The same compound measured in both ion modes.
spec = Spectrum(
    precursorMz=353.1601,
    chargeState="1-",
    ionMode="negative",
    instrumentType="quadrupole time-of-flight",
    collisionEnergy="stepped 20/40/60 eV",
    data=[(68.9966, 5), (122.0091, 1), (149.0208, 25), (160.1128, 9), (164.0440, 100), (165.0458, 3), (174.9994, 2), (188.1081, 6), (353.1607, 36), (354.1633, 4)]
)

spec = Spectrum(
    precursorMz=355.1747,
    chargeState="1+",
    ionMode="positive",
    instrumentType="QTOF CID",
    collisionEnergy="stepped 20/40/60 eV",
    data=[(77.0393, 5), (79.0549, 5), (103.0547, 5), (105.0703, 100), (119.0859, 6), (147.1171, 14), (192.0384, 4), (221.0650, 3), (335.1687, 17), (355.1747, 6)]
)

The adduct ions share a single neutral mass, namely 354.1674 from 353.1601 as [M-H]-, 354.1674 from 355.1747 as [M+H]+.
What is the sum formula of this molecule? C17H21F3N4O
Product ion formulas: from the [M-H]- precursor, 188.1081 C12H14NO-, 164.0440 C5H5F3N3-, 160.1128 C11H14N-, 68.9966 CF3-
Structure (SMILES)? CC(C)Cc1ccccc1CNC(=O)Nc1cn(C)nc1C(F)(F)F
